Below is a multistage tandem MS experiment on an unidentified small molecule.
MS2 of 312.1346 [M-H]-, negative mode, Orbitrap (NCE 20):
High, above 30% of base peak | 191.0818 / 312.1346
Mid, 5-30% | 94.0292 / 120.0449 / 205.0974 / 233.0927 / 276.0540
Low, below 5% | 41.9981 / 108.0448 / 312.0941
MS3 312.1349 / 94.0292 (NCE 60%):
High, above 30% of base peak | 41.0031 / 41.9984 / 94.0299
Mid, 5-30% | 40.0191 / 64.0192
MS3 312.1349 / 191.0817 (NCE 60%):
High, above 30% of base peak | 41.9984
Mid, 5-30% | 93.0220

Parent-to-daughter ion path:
C17H18N3O3-, minus C12H14N2O2 gives C5H4NO-
C17H18N3O3-, minus C7H7NO gives C10H11N2O2-
FORMULA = C17H19N3O3
SMILES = O=C(NCC(O)c1ccccn1)c1ccnc(OCC2CC2)c1
